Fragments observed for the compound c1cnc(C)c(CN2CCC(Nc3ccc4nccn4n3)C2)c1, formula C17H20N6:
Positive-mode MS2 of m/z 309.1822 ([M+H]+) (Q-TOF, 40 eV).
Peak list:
mz <- c(106.0661, 108.0819, 204.1250, 161.0831, 135.0684, 202.1096, 120.0567, 93.0587, 79.0556, 77.0398, 175.0986, 176.0953, 159.0669, 187.0987)
relInt <- c(100, 26, 19, 16, 12, 11, 10, 7, 7, 6, 5, 3, 2, 2)
Collision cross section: 178.5
